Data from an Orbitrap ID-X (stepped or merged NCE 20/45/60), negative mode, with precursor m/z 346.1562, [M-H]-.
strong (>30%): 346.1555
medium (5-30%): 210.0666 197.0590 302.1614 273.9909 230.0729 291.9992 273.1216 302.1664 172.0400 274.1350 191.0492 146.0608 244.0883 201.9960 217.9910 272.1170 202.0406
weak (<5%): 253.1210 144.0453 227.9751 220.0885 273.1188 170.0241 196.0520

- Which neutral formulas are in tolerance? C15H26ClF4NO (-1.2 ppm), C15H27Cl2N5 (-2.5 ppm), C18H22FN3O3 (-3.0 ppm), C9H24F2N7O3P (-3.3 ppm), C16H21F4N3O (+4.0 ppm); 25 CHNOPSFCl formulas within 5 ppm
- Assigned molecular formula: C18H22FN3O3
- Fragment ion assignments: 302.1664 C17H21FN3O-, 272.1170 C15H16N2O3-, 210.0666 C12H8N3O-, 197.0590 C11H7N3O-
- Identify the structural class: Quinoline carboxylic acids
- Groups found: carboxylic acid; aniline nitrogen; benzene ring; pyridine; aryl fluoride
- Proposed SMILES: CCn1cc(C(=O)O)c(=O)c2c(N)c(F)c(NC3CCCCC3)cc21
